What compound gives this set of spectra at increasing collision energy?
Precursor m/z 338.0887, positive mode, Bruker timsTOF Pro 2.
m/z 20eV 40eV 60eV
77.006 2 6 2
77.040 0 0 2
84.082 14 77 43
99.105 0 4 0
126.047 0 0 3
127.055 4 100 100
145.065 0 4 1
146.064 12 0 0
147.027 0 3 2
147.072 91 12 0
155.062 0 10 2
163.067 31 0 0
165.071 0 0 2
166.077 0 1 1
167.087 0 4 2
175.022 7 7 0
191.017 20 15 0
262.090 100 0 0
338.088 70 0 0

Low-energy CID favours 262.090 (C14H16NO2S+), whereas high-energy CID favours 127.055 (C10H7+).
Adduct	[M+H]+
Fragments	262.090 C14H16NO2S+, 191.017 C10H7O2S+, 163.067 C6H13NO2S+, 147.072 C6H13NOS+, 146.064 C6H12NOS+, 127.055 C10H7+, 84.082 C5H10N+
Formula	C16H19NO3S2
Smiles	CC1(C)CN(S(=O)(=O)c2ccc3ccccc3c2)CCS1=O
